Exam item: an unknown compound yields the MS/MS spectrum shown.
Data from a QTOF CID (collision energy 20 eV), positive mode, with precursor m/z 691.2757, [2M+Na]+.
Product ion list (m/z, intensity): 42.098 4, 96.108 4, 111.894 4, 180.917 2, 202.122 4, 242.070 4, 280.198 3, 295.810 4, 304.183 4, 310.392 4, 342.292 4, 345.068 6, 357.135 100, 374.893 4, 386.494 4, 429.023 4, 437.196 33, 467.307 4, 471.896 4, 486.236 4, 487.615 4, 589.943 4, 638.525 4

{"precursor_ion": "C38H36N8NaO4+", "formula": "C19H18N4O2", "groups": "amide, aniline nitrogen, benzene ring", "smiles": "CN(c1ccccc1)c1ccccc1NC(=O)c1ccc(=O)n(C)n1"}
